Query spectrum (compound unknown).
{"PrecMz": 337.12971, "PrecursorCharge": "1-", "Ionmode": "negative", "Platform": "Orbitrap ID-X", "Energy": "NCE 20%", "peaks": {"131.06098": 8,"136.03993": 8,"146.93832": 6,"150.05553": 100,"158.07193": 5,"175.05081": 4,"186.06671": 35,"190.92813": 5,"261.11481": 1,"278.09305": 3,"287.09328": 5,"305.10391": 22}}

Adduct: [M-H]-
Formula: C18H18N4O3
Smiles: COC(=O)c1ccccc1NC(=O)CNCn1cnc2ccccc21
